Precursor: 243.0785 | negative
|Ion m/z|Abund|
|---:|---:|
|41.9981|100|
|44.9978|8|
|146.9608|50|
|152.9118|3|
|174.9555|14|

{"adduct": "[M-H]-", "candidate_formulas": "C8H15F3N2OS (+0.2 ppm), C10H13FN2O4 (-0.7 ppm), C5H14ClFN6O2 (+2.9 ppm), C13H12N2O3 (+4.0 ppm); 10 CHNOPSFCl formulas within 5 ppm", "formula": "C10H13FN2O4", "fragments": "41.9981 CNO-", "instrument": "Orbitrap ID-X", "collision_energy": "NCE 30%"}
